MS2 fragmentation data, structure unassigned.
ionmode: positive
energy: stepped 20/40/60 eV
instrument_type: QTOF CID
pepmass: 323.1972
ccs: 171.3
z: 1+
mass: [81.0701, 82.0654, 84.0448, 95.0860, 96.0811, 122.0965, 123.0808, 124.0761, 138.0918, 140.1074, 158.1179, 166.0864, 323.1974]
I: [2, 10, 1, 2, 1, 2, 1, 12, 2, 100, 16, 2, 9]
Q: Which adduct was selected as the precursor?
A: [M+H]+
Q: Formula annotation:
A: C17H26N2O4
Q: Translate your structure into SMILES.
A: C1CCN(C(=O)CC(C)c2c(C)noc2C)C(CCC(=O)O)C1
